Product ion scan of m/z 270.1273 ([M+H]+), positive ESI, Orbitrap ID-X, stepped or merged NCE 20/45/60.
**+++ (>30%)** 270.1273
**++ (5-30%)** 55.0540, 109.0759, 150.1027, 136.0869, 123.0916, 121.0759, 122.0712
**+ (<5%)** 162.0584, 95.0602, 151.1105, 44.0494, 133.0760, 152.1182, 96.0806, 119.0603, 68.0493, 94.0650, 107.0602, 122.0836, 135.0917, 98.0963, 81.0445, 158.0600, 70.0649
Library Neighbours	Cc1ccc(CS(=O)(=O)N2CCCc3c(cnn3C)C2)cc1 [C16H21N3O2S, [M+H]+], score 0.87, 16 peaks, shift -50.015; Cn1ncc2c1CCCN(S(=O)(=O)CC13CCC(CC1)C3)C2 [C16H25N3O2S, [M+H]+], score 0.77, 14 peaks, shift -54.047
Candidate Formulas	C10H13F2N7 (-0.1 ppm), C12H19N3O2S (+0.8 ppm), C11H21ClFNO3 (+2.3 ppm), C10H21FNO4P (+3.0 ppm), C9H17F2N3O4 (+4.9 ppm); 10 CHNOPSFCl formulas within 5 ppm
Formula	C12H19N3O2S
Fragments	162.0584 C6H12NO2S+, 150.1027 C8H12N3+, 136.0869 C7H10N3+, 123.0916 C7H11N2+, 122.0712 C6H8N3+, 121.0759 C7H9N2+, 109.0759 C6H9N2+, 55.0540 C4H7+
Rdbe	5
Smiles	C=CCCS(=O)(=O)N1CCCc2c(cnn2C)C1
